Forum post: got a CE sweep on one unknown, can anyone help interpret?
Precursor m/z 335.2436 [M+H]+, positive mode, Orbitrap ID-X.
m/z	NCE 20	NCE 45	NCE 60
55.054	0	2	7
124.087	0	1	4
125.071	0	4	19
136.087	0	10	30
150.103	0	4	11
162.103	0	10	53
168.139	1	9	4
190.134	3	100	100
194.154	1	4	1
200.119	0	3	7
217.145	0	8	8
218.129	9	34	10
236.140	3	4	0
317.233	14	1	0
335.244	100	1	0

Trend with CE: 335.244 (C18H31N4O2+) dominant early, 190.134 (C11H16N3+) dominant late.
{"fragments": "317.233 C18H29N4O+, 218.129 C12H16N3O+, 190.134 C11H16N3+, 162.103 C9H12N3+, 150.103 C8H12N3+, 136.087 C7H10N3+, 125.071 C6H9N2O+", "formula": "C18H30N4O2", "smiles": "C1C(C(=O)NC(CO)C(C)CC)CCCN1c1nc(C)cc(C)n1"}
